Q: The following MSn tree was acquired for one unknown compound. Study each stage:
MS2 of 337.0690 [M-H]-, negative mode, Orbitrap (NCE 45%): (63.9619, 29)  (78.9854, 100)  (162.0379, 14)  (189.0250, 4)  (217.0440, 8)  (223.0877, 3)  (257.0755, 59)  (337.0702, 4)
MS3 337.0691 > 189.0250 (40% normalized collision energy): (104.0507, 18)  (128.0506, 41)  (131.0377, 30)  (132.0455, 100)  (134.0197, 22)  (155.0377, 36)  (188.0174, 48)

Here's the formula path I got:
C15H17N2O3S2- -(C5H10NO2S)-> C10H7NOS-
FORMULA: C15H18N2O3S2
SMILES: Cc1ccc(-c2c[nH]cc2C(=O)N2CCC(S(C)(=O)=O)C2)s1
